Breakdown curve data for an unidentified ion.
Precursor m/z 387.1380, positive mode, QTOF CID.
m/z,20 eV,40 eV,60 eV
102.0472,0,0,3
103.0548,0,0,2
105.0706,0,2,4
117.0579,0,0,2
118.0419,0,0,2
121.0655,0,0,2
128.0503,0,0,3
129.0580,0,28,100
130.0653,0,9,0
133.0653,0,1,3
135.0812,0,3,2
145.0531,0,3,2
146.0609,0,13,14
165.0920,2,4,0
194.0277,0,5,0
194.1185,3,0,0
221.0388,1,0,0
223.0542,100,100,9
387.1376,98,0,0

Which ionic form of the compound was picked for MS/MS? [M+H]+
Annotate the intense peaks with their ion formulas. 146.0609 C9H8NO+, 129.0580 C9H7N+
Based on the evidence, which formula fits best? C20H22N2O4S
Canonical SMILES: O(C)CC(c1ccc(OC)cc1)N(C)S(=O)(=O)c1cccc2cnccc12
What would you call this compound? N-[2-methoxy-1-(4-methoxyphenyl)ethyl]-N-methylisoquinoline-5-sulfonamide
